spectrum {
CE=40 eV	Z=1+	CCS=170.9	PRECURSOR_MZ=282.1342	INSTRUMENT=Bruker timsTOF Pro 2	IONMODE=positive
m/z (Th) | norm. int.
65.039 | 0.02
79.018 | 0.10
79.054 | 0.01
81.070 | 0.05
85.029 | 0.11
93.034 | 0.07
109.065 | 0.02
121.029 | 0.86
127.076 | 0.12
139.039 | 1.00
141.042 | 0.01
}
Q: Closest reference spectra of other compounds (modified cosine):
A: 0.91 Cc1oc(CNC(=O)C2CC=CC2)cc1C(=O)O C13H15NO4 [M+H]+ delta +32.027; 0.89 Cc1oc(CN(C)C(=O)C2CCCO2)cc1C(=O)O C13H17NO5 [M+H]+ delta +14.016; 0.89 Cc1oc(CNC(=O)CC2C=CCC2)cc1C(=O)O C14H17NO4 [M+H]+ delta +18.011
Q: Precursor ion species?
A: [M+H]+
Q: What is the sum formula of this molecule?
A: C14H19NO5
Q: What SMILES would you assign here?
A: Cc1oc(CNC(=O)CCC2CCCO2)cc1C(=O)O
